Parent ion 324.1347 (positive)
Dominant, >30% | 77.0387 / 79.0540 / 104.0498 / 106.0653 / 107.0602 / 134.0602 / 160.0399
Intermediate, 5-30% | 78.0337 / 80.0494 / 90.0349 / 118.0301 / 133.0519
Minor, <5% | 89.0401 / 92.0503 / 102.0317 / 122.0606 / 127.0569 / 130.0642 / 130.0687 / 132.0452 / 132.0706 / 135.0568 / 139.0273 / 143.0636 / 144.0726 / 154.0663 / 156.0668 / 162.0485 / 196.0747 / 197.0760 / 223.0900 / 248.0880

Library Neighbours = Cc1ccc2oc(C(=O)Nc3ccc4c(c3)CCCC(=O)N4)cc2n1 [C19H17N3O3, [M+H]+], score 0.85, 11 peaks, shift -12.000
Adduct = [M+H]+
Neutral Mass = 323.1270
Formula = C18H17N3O3
Fragments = 134.0602 C8H8NO+, 104.0498 C7H6N+, 77.0387 C6H5+
Smiles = CCC(=O)Nc1ccc(NC(=O)c2cc3nc(C)ccc3o2)cc1
Instrument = Bruker timsTOF Pro 2
Collision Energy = 60 eV
Ccs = 190.0
